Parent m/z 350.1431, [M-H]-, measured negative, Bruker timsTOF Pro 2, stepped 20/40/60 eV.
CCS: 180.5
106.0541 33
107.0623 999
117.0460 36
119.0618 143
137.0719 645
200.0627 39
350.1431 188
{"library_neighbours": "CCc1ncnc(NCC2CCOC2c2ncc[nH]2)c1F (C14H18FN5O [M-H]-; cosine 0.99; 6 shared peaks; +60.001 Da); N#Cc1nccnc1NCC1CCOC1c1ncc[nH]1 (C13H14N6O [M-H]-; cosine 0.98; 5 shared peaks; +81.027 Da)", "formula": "C19H18FN5O", "smiles": "Cc1cc(F)cc2c(NCC3CCOC3c3ncc[nH]3)c(C#N)cnc12"}
